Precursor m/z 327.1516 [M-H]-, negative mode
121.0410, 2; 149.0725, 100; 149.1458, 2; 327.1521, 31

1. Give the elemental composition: C19H21FN2O2
2. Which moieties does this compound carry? amide; benzene ring; pyridine; aryl fluoride
3. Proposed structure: CC(CC(=O)N1CCCc2cc[nH]c(=O)c21)Cc1cccc(F)c1
4. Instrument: Bruker timsTOF Pro 2
5. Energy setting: 20 eV
6. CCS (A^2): 180.5
